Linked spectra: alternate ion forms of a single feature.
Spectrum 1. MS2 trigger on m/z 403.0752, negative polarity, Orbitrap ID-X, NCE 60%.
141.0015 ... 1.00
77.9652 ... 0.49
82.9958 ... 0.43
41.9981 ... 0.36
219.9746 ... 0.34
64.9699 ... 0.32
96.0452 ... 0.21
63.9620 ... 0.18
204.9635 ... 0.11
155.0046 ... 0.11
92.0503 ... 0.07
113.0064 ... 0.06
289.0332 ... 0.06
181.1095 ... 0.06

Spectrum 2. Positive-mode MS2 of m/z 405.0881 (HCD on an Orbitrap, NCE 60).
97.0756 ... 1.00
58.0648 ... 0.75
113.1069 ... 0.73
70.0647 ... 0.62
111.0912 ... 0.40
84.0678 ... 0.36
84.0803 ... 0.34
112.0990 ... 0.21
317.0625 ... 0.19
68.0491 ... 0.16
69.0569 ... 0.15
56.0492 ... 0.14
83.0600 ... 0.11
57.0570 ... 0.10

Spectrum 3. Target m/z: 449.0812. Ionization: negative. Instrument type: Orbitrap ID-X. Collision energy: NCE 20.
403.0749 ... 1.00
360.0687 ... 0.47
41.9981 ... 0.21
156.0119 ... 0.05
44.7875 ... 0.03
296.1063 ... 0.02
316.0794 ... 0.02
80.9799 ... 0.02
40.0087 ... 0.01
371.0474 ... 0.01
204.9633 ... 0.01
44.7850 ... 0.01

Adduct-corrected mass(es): 404.0825 from 403.0752 as [M-H]-, 404.0808 from 405.0881 as [M+H]+, 404.0830 from 449.0812 as [M+HCOO]-.
Chemical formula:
C14H20N4O6S2
Fragment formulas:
from the [M-H]- precursor, 219.9746 C6H6NO4S2-; 141.0015 C6H5O2S-; 82.9958 C4H3S-; 77.9652 NO2S-; 41.9981 CNO-
Give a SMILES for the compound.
COC(=O)c1csc(S(=O)(=O)N2CCN(C(C)C(=O)NC(N)=O)CC2)c1
